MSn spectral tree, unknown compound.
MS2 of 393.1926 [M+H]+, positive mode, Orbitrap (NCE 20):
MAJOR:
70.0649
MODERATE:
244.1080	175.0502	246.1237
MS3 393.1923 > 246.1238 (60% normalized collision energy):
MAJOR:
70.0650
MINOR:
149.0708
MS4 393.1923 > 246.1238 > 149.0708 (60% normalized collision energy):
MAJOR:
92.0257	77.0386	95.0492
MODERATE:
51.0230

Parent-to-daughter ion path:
C22H25N4O3+ -(C9H9NO)-> C13H16N3O2+ -(C5H7NO)-> C8H9N2O+
Question: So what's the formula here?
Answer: C22H24N4O3
Question: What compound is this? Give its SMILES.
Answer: COc1cccc(-c2noc(C3CCCN3C(=O)Nc3cc(C)cc(C)c3)n2)c1
